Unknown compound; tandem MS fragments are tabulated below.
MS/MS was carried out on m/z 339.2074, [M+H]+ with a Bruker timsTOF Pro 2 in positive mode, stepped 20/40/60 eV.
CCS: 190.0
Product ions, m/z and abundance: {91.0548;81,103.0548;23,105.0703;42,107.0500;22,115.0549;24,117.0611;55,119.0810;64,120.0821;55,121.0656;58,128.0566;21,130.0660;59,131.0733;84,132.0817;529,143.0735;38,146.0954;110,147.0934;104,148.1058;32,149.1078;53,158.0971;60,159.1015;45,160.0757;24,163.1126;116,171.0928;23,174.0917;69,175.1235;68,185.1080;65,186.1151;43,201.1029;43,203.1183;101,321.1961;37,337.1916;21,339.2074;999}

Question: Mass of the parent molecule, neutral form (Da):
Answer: 338.1994
Question: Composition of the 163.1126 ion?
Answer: C11H15O+
Question: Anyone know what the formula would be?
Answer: C21H26N2O2
Question: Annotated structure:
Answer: CC(Oc1cccc(C(C)C)c1)C(=O)Nc1cccc2c1CNCC2
Question: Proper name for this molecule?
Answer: 2-[3-(propan-2-yl)phenoxy]-N-(1,2,3,4-tetrahydroisoquinolin-8-yl)propanamide
